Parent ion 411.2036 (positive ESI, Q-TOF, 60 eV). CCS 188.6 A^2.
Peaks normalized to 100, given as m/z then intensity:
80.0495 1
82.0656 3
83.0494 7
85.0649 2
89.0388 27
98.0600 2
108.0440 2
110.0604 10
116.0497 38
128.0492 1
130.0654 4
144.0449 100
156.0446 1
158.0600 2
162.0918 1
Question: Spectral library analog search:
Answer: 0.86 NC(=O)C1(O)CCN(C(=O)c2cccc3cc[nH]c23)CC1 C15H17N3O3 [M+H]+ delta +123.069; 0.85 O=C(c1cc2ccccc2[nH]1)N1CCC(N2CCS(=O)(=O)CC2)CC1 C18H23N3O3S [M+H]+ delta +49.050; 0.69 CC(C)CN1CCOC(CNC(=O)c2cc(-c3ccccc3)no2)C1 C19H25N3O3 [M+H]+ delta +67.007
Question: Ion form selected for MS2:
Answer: [M+H]+
Question: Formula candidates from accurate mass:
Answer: C12H30ClF3N8S (+2.1 ppm), C22H26N4O4 (+2.2 ppm), C20H34ClF2O2P (+2.5 ppm), C18H28FN6O2P (-7.8 ppm); 106 CHNOPSFCl formulas within 10 ppm
Question: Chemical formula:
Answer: C22H26N4O4
Question: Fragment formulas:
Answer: 144.0449 C9H6NO+, 116.0497 C8H6N+, 110.0604 C6H8NO+, 83.0494 C5H7O+
Question: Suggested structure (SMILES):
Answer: COC1(c2nc(C3CCOCC3)no2)CCN(C(=O)c2cc3ccccc3[nH]2)CC1
